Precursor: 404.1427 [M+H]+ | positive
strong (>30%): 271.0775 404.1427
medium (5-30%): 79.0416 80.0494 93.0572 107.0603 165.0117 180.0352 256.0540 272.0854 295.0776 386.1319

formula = C23H21N3O2S
fragments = 386.1319 C23H20N3OS+; 272.0854 C14H14N3OS+; 256.0540 C13H10N3OS+; 180.0352 C8H8N2OS+; 107.0603 C6H7N2+; 93.0572 C6H7N+; 80.0494 C5H6N+; 79.0416 C5H5N+
smiles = c1cc(OC)cc2sc(N(Cc3ccncc3)C(=O)CCc3ccccc3)nc12
instrument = Orbitrap ID-X, MSn scans merged into one pseudo-MS2
collision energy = NCE 20/30/40/45/60 merged
